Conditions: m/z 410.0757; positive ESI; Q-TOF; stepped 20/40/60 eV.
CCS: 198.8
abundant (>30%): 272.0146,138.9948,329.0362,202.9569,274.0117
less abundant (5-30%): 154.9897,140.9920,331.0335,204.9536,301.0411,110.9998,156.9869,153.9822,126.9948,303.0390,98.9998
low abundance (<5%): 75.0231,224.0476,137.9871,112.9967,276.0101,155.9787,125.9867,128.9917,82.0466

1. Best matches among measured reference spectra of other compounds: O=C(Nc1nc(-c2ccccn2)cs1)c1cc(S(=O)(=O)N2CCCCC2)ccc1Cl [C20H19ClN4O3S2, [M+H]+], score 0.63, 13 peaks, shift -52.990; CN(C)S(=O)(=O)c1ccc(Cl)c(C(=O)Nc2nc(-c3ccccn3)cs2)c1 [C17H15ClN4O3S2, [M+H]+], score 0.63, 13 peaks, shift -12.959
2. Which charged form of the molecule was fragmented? [M+H]+
3. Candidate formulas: C15H18ClF2N3O4S (+2.4 ppm), C11H23NO11S2 (-6.9 ppm), C12H18ClFN7O2PS (+7.7 ppm); 222 CHNOPSFCl formulas within 10 ppm
4. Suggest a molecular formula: C15H18ClF2N3O4S
5. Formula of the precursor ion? C15H19ClF2N3O4S+
6. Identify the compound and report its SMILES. O=C(CNC(=O)c1cc(S(=O)(=O)N2CCCC2)ccc1Cl)NCC(F)F
